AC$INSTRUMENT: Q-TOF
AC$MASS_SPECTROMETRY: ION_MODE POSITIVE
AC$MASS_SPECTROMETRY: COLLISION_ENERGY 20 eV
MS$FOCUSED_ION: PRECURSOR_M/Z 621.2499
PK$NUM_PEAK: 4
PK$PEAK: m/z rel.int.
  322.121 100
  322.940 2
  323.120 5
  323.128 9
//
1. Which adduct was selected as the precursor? [2M+Na]+
2. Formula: C13H21N3O3S
